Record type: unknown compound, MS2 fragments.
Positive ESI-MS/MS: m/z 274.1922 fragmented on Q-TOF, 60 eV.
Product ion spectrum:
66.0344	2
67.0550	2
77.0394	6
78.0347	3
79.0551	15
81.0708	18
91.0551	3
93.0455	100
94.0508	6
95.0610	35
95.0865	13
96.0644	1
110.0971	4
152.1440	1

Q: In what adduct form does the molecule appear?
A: [M+H]+
Q: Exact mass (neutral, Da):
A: 273.1841
Q: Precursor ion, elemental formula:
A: C16H24N3O+
Q: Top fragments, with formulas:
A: 95.0865 C7H11+, 95.0610 C5H7N2+, 93.0455 C5H5N2+, 81.0708 C6H9+, 79.0551 C6H7+
Q: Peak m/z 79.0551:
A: C6H7+
Q: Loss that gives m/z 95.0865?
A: C9H13N3O
Q: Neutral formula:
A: C16H23N3O
Q: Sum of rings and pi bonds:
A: 7
Q: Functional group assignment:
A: amide; piperidine; pyrimidine
Q: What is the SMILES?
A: Cc1nccc(C(=O)N2CCC(C)C3CCCCC32)n1
